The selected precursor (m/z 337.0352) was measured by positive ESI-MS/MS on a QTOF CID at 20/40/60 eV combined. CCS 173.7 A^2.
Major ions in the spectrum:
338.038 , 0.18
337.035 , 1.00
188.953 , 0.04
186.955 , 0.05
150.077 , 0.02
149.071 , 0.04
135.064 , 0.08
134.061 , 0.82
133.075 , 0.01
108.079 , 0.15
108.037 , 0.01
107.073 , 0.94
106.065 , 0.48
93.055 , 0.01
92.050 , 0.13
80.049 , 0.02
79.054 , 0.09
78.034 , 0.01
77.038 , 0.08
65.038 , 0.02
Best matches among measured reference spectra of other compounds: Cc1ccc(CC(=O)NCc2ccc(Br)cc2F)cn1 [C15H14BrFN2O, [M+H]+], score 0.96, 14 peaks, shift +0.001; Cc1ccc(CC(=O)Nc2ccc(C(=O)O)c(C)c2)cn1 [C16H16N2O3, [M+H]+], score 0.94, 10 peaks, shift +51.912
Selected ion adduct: [M+H]+
MONOISOTOPIC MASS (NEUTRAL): 336.0274
Elemental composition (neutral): C15H14BrFN2O
What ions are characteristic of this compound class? 77.038 = phenyl
Substructure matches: amide, benzene ring, pyridine, aryl fluoride, aryl bromide
Structure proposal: Cc1ccc(CC(=O)NCc2cc(F)ccc2Br)cn1
